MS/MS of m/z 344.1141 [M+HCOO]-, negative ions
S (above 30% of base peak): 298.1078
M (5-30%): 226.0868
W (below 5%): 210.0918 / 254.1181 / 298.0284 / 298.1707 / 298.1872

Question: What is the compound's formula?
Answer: C17H17NO4
Question: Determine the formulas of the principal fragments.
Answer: 298.1078 C17H16NO4-, 226.0868 C14H12NO2-, 210.0918 C14H12NO-
Question: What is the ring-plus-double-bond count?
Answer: 10
Question: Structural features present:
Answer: carboxylic acid, amide, benzene ring
Question: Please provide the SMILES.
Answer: CCOc1ccc(C(=O)NCc2cccc(C(=O)O)c2)cc1
Question: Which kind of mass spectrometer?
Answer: Orbitrap ID-X
Question: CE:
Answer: NCE 20
